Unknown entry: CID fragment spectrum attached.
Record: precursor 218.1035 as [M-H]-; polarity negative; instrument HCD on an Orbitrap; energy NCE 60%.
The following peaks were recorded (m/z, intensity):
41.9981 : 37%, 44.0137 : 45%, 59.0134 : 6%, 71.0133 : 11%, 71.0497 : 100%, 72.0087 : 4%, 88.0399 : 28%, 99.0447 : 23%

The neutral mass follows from [M-H]- as 218.1035 + 1.0073 = 219.1108 Da.
3 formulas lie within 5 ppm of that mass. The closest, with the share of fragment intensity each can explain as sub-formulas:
C5H13F4N5 +0.3 ppm, 0%
C9H17NO5 +0.5 ppm, 100%
C10H21NS2 -3.5 ppm, 0%
In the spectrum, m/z 44.0137 is attributed to CH2NO- from C9H17NO5, which C5H13F4N5 cannot reproduce.
Best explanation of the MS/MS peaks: C9H17NO5 (+0.5 ppm, RDBE 2).
Explaining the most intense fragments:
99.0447 C5H7O2-, loss of C4H9NO3
88.0399 C3H6NO2-, loss of C6H10O3
71.0497 C4H7O-, loss of C5H9NO4
71.0133 C3H3O2-, loss of C6H13NO3
59.0134 C2H3O2-, loss of C7H13NO3; acetate or sugar cross-ring ion
44.0137 CH2NO-, loss of C8H14O4
41.9981 CNO-, loss of C8H16O4; cyanate
Substructures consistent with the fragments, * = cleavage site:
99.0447 *C(=O)C(O)C(*)(C)C
88.0399 *NCCC(=O)O
71.0497 *C(C)(C)CO
71.0133 *CCC(=O)O
Biosynthetic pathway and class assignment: Amino acids and Peptides / Small peptides / Dipeptides
Everything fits pantothenic acid, C9H17NO5, SMILES CC(C)(CO)C(O)C(=O)NCCC(=O)O.
